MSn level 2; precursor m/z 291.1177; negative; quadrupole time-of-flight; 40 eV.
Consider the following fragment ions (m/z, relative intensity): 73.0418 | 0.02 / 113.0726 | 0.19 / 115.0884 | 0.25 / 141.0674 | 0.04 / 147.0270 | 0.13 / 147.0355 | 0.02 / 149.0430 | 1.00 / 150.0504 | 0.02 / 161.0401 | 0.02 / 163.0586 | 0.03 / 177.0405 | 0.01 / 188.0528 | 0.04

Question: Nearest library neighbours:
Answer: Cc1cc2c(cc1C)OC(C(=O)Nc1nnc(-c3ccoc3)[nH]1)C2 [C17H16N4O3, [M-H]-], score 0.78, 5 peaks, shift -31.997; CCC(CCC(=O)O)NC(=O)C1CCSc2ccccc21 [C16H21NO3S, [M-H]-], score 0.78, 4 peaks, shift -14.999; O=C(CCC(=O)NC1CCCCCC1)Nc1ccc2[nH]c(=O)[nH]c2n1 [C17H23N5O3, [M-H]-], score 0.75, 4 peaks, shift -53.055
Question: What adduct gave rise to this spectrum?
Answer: [M-H]-
Question: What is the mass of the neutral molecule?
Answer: 292.1245
Question: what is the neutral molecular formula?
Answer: C15H20N2O2S
Question: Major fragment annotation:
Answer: 149.0430 C9H9S-, 115.0884 C5H11N2O-, 113.0726 C5H9N2O-
Question: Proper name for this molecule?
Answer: 2-[(6-methyl-2,3-dihydro-1-benzothiophen-2-yl)formamido]-N-(propan-2-yl)acetamide
Question: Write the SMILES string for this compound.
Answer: Cc1ccc2c(c1)SC(C(=O)NCC(=O)NC(C)C)C2
